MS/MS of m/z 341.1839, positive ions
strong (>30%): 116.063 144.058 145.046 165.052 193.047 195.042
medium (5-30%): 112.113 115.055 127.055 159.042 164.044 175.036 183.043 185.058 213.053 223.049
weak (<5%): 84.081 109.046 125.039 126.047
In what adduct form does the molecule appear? [M+H]+. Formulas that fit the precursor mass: C18H23F3N2O (+1.1 ppm), C15H33ClN2S2 (-2.2 ppm), C12H28N4O5S (-4.2 ppm); 41 CHNOPSFCl formulas within 10 ppm. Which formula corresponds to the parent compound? C18H23F3N2O. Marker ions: 84.081 = tetrahydropyridinium (piperidine type). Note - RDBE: 7. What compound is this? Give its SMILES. CC(N)C1CCCN(C(=O)C2CC2c2cccc(C(F)(F)F)c2)C1. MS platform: Bruker timsTOF Pro 2. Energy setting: 60 eV. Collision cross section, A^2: 184.4.
